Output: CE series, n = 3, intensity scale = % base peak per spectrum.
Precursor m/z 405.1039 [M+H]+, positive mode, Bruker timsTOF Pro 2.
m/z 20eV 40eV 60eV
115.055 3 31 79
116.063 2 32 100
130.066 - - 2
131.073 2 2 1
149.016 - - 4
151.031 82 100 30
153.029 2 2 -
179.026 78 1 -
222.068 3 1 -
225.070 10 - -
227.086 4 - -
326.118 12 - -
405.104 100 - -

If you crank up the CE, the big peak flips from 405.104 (C20H22ClN2O3S+) to 116.063 (C9H8+).
fragments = 179.026 C10H8ClO+, 151.031 C9H8Cl+, 116.063 C9H8+, 115.055 C9H7+
formula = C20H21ClN2O3S
smiles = CS(=O)(=O)N1CCN(C(=O)C2(c3cccc(Cl)c3)CC2)Cc2ccccc21
